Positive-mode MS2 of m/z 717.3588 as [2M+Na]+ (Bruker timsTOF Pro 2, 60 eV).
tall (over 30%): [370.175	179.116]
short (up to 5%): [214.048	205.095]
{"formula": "C18H25N3O4", "precursor_ion": "C36H50N6NaO8+", "fragments": "370.175 C18H25N3NaO4+; 179.116 C8H16N2NaO+", "smiles": "CCC(=O)Nc1ccc(O)c(C(=O)NCCN2CCCCCC2=O)c1"}
